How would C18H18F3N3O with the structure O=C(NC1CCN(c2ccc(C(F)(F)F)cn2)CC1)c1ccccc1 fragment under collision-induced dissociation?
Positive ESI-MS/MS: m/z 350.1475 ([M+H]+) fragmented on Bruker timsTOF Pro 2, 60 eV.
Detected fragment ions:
<pre>
• 77.0386=100 "C6H5+"
• 105.0338=64 "C7H5O+"
• 126.0154=4 "C6H2F2N+"
• 146.0217=38 "C6H3F3N+"
• 148.0373=7 "C6H5F3N+"
• 175.0483=60 "C7H6F3N2+"
• 187.0482=3 "C8H6F3N2+"
• 200.0569=2 "C9H7F3N2+"
• 201.0639=16 "C9H8F3N2+"
</pre>
Ion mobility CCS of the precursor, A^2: 180.4
